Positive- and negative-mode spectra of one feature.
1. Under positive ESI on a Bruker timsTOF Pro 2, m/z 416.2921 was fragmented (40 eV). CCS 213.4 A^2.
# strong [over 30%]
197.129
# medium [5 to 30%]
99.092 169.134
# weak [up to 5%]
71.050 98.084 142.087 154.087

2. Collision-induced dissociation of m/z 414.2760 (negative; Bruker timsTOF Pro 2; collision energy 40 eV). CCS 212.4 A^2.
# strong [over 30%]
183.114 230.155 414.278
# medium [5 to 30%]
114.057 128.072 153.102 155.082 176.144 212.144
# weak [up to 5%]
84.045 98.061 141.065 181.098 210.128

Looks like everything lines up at 415.2848 from 416.2921 as [M+H]+; 415.2833 from 414.2760 as [M-H]- neutral.
- Which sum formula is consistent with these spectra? C24H37N3O3
- Main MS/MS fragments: from the [M+H]+ precursor, 197.129 C10H17N2O2+, 169.134 C9H17N2O+, 99.092 C5H11N2+, 71.050 C4H7O+
- Which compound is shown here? N-[2,6-bis(propan-2-yl)phenyl]-3-[4-(oxolane-2-carbonyl)piperazin-1-yl]propanamide
- Inferred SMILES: c1cc(C(C)C)c(NC(=O)CCN2CCN(C(=O)C3CCCO3)CC2)c(C(C)C)c1
